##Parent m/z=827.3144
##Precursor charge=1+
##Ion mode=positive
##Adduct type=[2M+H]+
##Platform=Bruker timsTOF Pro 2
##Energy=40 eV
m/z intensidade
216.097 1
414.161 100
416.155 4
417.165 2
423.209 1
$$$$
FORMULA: C20H23N5O3S
PRECURSOR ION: C40H47N10O6S2+
RDBE: 12
